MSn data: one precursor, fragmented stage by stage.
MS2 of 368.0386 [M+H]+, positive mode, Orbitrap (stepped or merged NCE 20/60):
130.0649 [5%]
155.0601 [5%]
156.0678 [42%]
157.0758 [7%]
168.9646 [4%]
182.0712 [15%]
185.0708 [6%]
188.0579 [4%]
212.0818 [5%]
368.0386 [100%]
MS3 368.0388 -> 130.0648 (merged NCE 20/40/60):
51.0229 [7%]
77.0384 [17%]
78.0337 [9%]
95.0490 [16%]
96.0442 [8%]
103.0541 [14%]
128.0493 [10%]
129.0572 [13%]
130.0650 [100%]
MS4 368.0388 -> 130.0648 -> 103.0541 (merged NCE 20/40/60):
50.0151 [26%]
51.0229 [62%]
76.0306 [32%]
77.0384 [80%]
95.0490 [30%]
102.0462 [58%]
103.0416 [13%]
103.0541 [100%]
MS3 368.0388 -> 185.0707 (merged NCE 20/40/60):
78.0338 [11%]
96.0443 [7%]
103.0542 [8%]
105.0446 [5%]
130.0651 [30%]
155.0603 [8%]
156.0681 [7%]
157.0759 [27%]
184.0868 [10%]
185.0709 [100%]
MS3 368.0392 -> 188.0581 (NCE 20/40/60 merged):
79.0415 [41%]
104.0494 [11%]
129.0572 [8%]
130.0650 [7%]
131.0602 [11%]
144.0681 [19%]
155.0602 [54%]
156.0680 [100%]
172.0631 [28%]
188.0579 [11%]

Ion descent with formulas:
C18H15BrN3O+ -(C7H6BrN)-> C11H9N2O+
FORMULA	C18H14BrN3O
SMILES	O=C(NCc1ccccc1Br)c1ccc(-c2cccnc2)nc1
NAME	N-[(2-BROMOPHENYL)METHYL]-[2,3'-BIPYRIDINE]-5-CARBOXAMIDE
